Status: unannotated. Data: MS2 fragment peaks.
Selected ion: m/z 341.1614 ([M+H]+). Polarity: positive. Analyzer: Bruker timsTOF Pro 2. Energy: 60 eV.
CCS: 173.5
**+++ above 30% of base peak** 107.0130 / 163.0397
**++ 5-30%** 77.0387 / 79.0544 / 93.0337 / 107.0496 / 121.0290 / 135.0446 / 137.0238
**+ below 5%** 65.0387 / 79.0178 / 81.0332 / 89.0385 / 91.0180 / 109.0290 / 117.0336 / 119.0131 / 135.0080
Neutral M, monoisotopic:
340.1535
The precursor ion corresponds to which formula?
C18H21N4O3+
Determine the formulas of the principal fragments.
163.0397 C9H7O3+, 107.0496 C7H7O+, 107.0130 C6H3O2+, 79.0544 C6H7+, 77.0387 C6H5+
Substructure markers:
77.0387 = phenyl
Give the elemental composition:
C18H20N4O3
Q: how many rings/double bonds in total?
11
Canonical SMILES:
O=C(c1cccc2c1OCCO2)N1CCC(Nc2cccnn2)CC1
